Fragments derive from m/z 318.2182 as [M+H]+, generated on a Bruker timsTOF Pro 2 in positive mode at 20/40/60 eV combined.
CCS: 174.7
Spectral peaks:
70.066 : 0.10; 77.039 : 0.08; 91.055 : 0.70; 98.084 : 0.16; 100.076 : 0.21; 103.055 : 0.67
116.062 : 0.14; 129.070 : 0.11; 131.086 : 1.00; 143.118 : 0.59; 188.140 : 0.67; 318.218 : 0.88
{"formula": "C18H27N3O2", "smiles": "O=C(CN1CCN(CCO)CC1)NC1(c2ccccc2)CCC1"}
